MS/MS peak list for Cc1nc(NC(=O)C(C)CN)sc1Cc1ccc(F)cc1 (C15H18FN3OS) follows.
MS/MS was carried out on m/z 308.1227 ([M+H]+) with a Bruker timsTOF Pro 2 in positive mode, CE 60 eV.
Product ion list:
moz = [83.0299, 109.0454, 127.0548, 146.0539, 147.0605, 148.0603, 149.0640, 223.0708, 235.0705];
y = [8, 100, 4, 9, 5, 5, 3, 18, 2];
annotation = ["", "C7H6F+", "", "", "", "", "", "C11H12FN2S+", "C12H12FN2S+"]
Collision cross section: 173.9
